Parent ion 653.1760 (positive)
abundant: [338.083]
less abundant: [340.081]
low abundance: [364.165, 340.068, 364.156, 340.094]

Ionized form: [2M+Na]+
Neutral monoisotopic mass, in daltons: 315.0929
Formula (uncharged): C17H17NO3S
What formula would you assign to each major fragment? 338.083 C17H17NNaO3S+
Rings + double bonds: 10
Instrument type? Bruker timsTOF Pro 2
Which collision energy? 20 eV
Collision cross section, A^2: 244.8
